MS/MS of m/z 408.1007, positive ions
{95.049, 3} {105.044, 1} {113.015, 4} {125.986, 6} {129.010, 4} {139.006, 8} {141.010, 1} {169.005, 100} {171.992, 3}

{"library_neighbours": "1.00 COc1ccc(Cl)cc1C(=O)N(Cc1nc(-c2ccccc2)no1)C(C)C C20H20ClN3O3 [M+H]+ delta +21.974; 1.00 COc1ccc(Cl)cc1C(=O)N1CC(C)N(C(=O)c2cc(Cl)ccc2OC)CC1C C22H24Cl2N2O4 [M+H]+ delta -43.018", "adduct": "[M+H]+", "neutral_mass": "407.0936", "formula": "C20H19ClFNO5", "fragments": "169.005 C8H6ClO2+, 129.010 C6H6ClO+, 125.986 C6H3ClO+, 113.015 C6H6Cl+, 95.049 C6H7O+", "smiles": "C1(C(=O)OC)CC(Oc2ccccc2F)CN1C(=O)c1cc(Cl)ccc1OC", "instrument": "Orbitrap ID-X", "collision_energy": "60% (normalized)"}
